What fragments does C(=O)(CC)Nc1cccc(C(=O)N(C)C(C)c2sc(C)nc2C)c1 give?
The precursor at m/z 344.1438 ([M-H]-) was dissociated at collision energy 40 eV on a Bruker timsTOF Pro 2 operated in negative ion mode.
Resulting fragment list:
W, up to 5% | 118.027
M, 5 to 30% | 92.051 [C6H6N-]	147.069 [C9H9NO-]	175.052 [C9H7N2O2-]	205.098 [C11H13N2O2-]
S, over 30% | 148.077 [C9H10NO-]	149.072 [C8H9N2O-]
CCS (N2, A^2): 186.7
